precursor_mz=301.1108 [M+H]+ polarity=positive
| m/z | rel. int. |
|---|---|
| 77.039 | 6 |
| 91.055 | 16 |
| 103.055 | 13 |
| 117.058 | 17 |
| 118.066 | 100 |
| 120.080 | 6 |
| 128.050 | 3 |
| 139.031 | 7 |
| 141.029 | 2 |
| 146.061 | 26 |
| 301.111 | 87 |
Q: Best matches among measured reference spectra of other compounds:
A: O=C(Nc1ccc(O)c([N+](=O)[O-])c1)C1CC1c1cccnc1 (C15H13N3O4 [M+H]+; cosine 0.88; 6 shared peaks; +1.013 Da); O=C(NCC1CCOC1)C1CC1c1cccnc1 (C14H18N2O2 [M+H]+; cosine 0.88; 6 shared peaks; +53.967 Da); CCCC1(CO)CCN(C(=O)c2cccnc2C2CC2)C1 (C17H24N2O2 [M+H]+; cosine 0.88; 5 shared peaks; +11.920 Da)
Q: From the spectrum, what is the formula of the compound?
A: C17H17ClN2O
Q: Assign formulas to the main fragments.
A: 146.061 C9H8NO+, 118.066 C8H8N+, 117.058 C8H7N+
Q: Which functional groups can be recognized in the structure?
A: amide; benzene ring; pyridine; aryl chloride
Q: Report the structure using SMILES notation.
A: O=C(NCCc1cccc(Cl)c1)C1CC1c1cccnc1
Q: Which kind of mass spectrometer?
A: Bruker timsTOF Pro 2
Q: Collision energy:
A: 20/40/60 eV combined
Q: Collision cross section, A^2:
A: 167.6
